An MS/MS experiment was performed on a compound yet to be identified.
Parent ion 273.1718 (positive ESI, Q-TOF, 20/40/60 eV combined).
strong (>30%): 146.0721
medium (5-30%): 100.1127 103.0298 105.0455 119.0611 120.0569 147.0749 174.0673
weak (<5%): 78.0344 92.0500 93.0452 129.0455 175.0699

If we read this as [M+H]+, the neutral should be 273.1718 - 1.0073 = 272.1645 Da.
10 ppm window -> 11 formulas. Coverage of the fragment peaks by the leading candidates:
C12H21FN4O2 -1.2 ppm, 15%
C7H22ClFN8 +1.9 ppm, 21%
C15H20N4O +3.0 ppm, 93%
C8H17FN10 +8.7 ppm, 22%
C15H20N4O explains m/z 174.0673 as C9H8N3O+, a fragment for which C8H17FN10 has no subformula.
Highest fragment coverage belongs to C15H20N4O, which deviates by +3.0 ppm and has RDBE 8.
Interpreting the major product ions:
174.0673 C9H8N3O+, loss of C6H13N
146.0721 C8H8N3+, loss of C7H13NO
119.0611 C7H7N2+, loss of C8H14N2O
105.0455 C6H5N2+, loss of C9H16N2O
100.1127 C6H14N+, loss of C9H7N3O
Annotated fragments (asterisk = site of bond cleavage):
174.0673 *C(=O)C(C)Nc1ncccc1C#N
146.0721 *C(C)Nc1ncccc1C#N
119.0611 *c1cccnc1NC(*)C
105.0455 *c1ncccc1C#N
Match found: C15H20N4O / CC(Nc1ncccc1C#N)C(=O)N1CCCCC1C
